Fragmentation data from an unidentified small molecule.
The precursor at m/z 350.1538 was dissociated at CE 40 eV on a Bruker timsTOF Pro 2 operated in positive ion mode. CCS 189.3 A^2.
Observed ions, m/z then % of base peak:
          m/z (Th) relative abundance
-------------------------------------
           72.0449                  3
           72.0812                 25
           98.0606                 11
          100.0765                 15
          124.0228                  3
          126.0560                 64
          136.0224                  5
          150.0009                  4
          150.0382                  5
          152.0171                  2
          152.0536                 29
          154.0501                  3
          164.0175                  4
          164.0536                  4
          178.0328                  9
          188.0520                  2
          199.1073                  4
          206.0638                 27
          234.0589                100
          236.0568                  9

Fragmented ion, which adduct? [M+H]+
Give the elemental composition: C17H23N3O3S
Tentative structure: CCNC(=O)C(C)NC(=O)CCC(=O)N1CCSc2ccccc21
